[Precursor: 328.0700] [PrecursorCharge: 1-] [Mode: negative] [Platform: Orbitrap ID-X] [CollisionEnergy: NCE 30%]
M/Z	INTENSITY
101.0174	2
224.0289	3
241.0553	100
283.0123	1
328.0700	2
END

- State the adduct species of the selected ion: [M-H]-
- MONOISOTOPIC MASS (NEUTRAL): 329.0769
- Formula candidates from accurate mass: C16H21Cl2NS (+0.3 ppm), C9H14F3N5O3S (+1.0 ppm), C15H15N5S2 (+1.2 ppm); 35 CHNOPSFCl formulas within 5 ppm
- Which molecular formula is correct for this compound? C15H15N5S2
- Main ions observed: 241.0553 C12H9N4S-; 224.0289 C12H6N3S-
- Tentative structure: CCNC(=S)NNc1ncnc2scc(-c3ccccc3)c12
